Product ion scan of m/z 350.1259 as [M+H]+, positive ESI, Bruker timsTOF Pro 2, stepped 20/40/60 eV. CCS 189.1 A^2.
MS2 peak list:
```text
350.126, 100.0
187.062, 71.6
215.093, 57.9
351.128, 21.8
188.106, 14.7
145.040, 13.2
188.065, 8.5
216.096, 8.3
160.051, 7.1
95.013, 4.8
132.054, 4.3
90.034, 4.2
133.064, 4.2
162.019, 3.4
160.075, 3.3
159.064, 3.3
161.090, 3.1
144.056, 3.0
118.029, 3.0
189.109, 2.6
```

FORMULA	C18H15N5O3
SMILES	CCn1cnnc1-c1cccc(NC(=O)c2cc(-c3ccco3)on2)c1
